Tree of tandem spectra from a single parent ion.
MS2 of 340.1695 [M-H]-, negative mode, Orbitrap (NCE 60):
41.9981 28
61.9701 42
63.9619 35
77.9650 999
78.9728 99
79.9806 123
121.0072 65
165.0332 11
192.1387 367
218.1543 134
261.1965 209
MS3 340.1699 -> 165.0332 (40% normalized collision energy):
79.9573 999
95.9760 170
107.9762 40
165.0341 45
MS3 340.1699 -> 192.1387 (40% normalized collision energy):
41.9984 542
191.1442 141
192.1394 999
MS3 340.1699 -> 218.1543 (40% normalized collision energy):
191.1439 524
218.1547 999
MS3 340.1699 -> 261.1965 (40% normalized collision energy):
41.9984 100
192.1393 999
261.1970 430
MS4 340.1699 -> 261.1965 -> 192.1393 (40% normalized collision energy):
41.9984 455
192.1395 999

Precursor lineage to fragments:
C16H26N3O3S- -(C4H8N2O2S)-> C12H18NO-
C16H26N3O3S- -(C2H6N2O2S)-> C14H20NO-
C16H26N3O3S- -(HNO2S)-> C16H25N2O- -(C4H7N)-> C12H18NO-
Question: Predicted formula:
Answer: C16H27N3O3S
Question: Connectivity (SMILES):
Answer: C1CN(C(=O)C23CC4CC(CC(C)(C4)C2)C3)CCN1S(N)(=O)=O
